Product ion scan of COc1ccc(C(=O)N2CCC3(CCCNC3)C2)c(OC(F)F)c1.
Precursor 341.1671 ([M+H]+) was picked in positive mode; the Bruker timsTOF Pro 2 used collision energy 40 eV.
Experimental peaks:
95.086 20 <C7H11+>
96.082 52 <C6H10N+>
108.081 25 <C7H10N+>
110.097 74 <C7H12N+>
122.097 43
124.113 51 <C8H14N+>
134.097 52
135.045 16
151.040 17 <C8H7O3+>
151.124 89
153.036 14
183.046 82 <C9H8FO3+>
201.036 36 <C9H7F2O3+>
242.118 14 <C15H16NO2+>
273.161 32
321.162 100 <C17H22FN2O3+>
CCS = 173.9
